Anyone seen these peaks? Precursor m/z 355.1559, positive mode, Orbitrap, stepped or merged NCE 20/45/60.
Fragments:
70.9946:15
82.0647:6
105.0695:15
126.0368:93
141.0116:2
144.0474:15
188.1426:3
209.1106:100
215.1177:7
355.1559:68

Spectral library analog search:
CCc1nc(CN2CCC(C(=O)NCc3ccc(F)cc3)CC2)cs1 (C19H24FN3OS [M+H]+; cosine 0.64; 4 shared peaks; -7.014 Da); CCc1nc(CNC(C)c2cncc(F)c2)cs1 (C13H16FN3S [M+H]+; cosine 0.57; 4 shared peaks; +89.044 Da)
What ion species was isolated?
[M+Na]+
Candidate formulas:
C17H24N4OS (-1.2 ppm), C18H25N2O2P (+4.0 ppm), C9H23ClF2N8O (+4.6 ppm); 18 CHNOPSFCl formulas within 5 ppm
Formula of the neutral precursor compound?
C17H24N4OS
Assign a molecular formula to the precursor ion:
C17H24N4NaOS+
What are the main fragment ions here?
209.1106 C11H17N2S+, 126.0368 C6H8NS+, 82.0647 C5H8N+
Give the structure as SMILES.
CCc1nc(CN2CCCCC2c2nnc(C3CCC3)o2)cs1
